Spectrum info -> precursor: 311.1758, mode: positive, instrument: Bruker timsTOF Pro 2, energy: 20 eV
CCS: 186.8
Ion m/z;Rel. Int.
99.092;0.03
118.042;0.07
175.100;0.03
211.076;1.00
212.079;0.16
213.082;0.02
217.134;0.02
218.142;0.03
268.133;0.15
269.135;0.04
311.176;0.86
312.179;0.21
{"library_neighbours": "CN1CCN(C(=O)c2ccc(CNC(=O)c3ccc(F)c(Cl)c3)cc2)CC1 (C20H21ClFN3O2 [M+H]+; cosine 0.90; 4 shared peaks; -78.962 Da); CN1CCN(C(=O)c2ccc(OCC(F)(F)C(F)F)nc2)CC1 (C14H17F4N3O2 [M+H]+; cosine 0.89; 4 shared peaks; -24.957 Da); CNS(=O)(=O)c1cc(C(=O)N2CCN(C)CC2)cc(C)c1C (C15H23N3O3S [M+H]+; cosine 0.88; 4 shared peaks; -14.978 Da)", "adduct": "[M+H]+", "formula": "C19H22N2O2", "fragments": "268.133 C17H18NO2+; 211.076 C14H11O2+; 175.100 C11H13NO+; 118.042 C8H6O+; 99.092 C5H11N2+", "groups": "amide, secondary amine, benzene ring", "smiles": "O=C(c1ccc(COc2ccccc2)cc1)N1CCCNCC1"}
